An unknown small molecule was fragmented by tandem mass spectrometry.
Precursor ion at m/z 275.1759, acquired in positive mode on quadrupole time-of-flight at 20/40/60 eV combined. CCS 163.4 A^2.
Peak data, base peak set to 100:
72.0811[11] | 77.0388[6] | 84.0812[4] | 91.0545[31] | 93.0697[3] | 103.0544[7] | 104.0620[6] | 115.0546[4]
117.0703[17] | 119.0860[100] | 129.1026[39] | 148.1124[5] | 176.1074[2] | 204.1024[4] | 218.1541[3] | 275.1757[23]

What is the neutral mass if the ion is [M+H]+? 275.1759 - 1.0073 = 274.1686 Da.
My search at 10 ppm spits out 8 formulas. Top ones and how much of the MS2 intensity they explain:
C9H22N8S -0.7 ppm, 68%
C16H22N2O2 +1.8 ppm, 100%
C9H19FN8O +7.4 ppm, 87%
C16H22N2O2 was retained as the molecular formula: +1.8 ppm, RDBE 7, best fragment agreement.
Observed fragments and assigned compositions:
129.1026 C6H13N2O+, loss of C10H10O
119.0860 C9H11+, loss of C7H12N2O2
117.0703 C9H9+, loss of C7H14N2O2
104.0620 C8H8+, loss of C8H15N2O2
103.0544 C8H7+, loss of C8H16N2O2
91.0545 C7H7+, loss of C9H16N2O2; benzyl/tropylium
72.0811 C4H10N+, loss of C12H13NO2
Cleavage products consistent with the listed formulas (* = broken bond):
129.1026 *N1CC(=O)NCC1(C)C
119.0860 *C(C)c1ccccc1C
117.0703 *C(C)c1ccccc1C
91.0545 *c1ccccc1C
Identified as Cc1ccccc1C(C)C(=O)N1CC(=O)NCC1(C)C (molecular formula C16H22N2O2).
